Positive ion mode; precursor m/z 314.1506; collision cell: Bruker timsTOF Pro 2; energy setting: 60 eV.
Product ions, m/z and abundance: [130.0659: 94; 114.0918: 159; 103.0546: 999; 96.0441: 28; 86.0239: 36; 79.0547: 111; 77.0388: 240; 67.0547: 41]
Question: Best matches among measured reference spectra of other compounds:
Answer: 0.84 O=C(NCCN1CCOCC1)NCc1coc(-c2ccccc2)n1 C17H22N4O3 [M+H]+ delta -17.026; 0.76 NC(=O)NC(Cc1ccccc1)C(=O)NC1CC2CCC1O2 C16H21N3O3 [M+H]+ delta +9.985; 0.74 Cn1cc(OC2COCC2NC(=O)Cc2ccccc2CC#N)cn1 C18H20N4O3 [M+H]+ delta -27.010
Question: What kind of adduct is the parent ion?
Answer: [M+H]+
Question: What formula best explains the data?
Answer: C17H19N3O3
Question: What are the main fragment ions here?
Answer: 130.0659 C9H8N+; 114.0918 C6H12NO+; 79.0547 C6H7+; 77.0388 C6H5+; 67.0547 C5H7+
Question: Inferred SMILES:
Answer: O=C(NCc1coc(-c2ccccc2)n1)N1C2CCC1COC2
Question: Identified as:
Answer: N-[(2-phenyl-1,3-oxazol-4-yl)methyl]-3-oxa-8-azabicyclo[3.2.1]octane-8-carboxamide
